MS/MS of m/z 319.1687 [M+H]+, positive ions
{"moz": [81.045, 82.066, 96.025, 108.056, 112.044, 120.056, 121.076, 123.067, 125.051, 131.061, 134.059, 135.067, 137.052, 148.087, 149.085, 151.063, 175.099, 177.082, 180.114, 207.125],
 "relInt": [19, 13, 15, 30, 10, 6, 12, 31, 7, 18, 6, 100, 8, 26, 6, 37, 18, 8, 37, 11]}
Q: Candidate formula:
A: C15H19FN6O
Q: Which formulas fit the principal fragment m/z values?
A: 180.114 C9H14N3O+, 151.063 C6H7N4O+, 148.087 C8H10N3+, 108.056 C5H6N3+, 81.045 C4H5N2+
Q: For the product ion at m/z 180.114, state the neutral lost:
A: C6H6FN3
Q: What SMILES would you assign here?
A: COC1CC(CNc2ncccc2F)N(c2cc(N)ncn2)C1
Q: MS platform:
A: Bruker timsTOF Pro 2
Q: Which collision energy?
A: 60 eV
Q: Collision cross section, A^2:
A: 168.8
